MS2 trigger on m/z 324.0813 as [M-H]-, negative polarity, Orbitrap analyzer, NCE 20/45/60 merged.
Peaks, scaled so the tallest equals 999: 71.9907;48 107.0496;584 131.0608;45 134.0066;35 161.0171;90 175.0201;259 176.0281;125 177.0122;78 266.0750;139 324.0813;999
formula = C17H15N3O2S
smiles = Cc1ccccc1OCC(=O)Nc1nc(-c2ccncc2)cs1
